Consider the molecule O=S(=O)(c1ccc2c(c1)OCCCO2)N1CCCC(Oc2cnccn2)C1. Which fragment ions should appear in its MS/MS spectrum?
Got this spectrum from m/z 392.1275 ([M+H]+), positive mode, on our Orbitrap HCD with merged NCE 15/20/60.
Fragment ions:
m/z 82.0648 intensité 3 (C5H8N+), m/z 91.0540 intensité 2 (C7H7+), m/z 93.0696 intensité 2 (C7H9+), m/z 107.0124 intensité 12 (C6H3O2+), m/z 165.0543 intensité 8, m/z 167.0700 intensité 15, m/z 169.0050 intensité 4, m/z 177.0656 intensité 46, m/z 213.0215 intensité 18 (C9H9O4S+), m/z 242.0478 intensité 5 (C10H12NO4S+), m/z 296.0950 intensité 100 (C14H18NO4S+)
